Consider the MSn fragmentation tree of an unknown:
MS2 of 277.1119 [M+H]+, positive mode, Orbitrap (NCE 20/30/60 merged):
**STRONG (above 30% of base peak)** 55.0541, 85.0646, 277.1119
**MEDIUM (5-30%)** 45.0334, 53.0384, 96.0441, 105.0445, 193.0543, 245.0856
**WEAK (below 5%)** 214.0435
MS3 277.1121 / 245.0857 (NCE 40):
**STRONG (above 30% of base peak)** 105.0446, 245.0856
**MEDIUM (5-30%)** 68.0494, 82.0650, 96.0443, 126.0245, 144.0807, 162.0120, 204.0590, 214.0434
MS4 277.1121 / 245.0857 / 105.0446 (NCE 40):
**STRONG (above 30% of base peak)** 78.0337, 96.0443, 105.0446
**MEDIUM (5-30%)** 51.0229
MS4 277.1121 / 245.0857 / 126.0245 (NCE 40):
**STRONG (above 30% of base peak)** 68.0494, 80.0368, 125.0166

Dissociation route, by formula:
C13H17N4OS+, minus CH4O gives C12H13N4S+, minus C7H7N2 gives C5H6N2S+
Q: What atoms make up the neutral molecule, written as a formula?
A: C13H16N4OS
Q: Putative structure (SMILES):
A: COC1CC(N(C)c2nnc(-c3ccccn3)s2)C1
